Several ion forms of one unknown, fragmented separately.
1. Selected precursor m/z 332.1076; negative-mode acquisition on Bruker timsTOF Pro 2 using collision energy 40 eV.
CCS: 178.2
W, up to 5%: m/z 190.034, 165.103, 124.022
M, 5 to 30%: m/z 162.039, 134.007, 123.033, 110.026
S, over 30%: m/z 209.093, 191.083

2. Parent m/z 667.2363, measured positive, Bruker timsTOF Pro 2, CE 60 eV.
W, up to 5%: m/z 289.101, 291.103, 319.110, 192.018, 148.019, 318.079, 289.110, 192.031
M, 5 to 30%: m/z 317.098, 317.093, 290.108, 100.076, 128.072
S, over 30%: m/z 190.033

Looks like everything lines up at 333.1149 from 332.1076 as [M-H]-; 333.1145 from 667.2363 as [2M+H]+ neutral.
Empirical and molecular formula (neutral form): C16H19N3O3S. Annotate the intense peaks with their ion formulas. from the [2M+H]+ precursor, 190.033 C10H8NOS+; 128.072 C6H10NO2+; 100.076 C5H10NO+. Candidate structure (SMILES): CC(C)(CNC(=O)C12CCC(=O)N1c1ccccc1S2)C(N)=O.
